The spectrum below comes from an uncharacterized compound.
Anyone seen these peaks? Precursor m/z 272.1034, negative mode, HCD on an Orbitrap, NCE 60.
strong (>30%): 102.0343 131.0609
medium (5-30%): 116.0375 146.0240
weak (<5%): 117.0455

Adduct [M-H]- -> M = 272.1034 + 1.0073 = 273.1107 Da
Candidate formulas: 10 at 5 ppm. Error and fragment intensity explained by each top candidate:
C9H16ClN7O +0.7 ppm, 98%
C8H16N7O2P +1.3 ppm, 100%
C12H17F2N3S -1.6 ppm, 98%
C14H15N3O3 -2.4 ppm, 100%
C6H17ClFN7O2 -3.5 ppm, 94%
Rather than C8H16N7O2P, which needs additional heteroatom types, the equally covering C14H15N3O3 is selected (-2.4 ppm, RDBE 9).
Annotated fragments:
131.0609 C8H7N2-, loss of C6H7NO3
117.0455 C7H5N2-, loss of C7H9NO3
116.0375 C7H4N2-, loss of C7H10NO3
102.0343 C7H4N-, loss of C7H10N2O3
Annotation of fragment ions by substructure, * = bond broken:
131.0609 *c1nn(C)c2ccccc12
117.0455 *c1nn(*)c2ccccc12
116.0375 *c1nn(*)c2ccccc12
Assigned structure Cn1nc(C(=O)N2CCC(C(=O)O)C2)c2ccccc21; molecular formula C14H15N3O3.
